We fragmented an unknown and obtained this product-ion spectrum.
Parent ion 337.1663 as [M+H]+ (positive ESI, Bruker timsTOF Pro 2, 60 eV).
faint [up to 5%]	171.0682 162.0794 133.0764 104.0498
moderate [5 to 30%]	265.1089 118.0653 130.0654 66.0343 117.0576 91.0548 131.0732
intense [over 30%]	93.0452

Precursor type [M+H]+; M(neutral) = 337.1663 - 1.0073 = 336.1590 Da.
Formula: C19H20N4O2, +1.2 ppm, RDBE 12 (one of 45 candidates at 10 ppm).
Fragment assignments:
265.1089 C15H13N4O+, loss of C4H8O
162.0794 C9H10N2O+, loss of C10H11N2O
131.0732 C9H9N+, loss of C10H12N3O2
130.0654 C9H8N+, loss of C10H13N3O2
118.0653 C8H8N+, loss of C11H13N3O2
117.0576 C8H7N+, loss of C11H14N3O2
93.0452 C5H5N2+, loss of C14H16N2O2
91.0548 C7H7+, loss of C12H14N4O2; benzyl/tropylium
66.0343 C4H4N+, loss of C15H17N3O2
Annotated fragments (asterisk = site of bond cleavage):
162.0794 *Nc1ccc2c(c1)CCC(=O)N2*
93.0452 *c1cc(N)ccn1
66.0343 *N(*)CC1CC1
Taken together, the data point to c1c(NC(=O)c2cc(N)ccn2)ccc2c1CCC(=O)N2CC1CC1 (C19H20N4O2).
